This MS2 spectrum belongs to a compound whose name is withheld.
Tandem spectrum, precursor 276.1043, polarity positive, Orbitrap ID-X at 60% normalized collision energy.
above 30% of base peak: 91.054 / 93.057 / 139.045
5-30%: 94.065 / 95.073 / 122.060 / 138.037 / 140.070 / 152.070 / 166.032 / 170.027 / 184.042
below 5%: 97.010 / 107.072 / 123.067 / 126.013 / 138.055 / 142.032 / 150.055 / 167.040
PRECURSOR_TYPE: [M+H]+. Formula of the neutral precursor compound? C15H17NO2S. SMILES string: COc1cc(C)nc(OC)c1SCc1ccccc1.
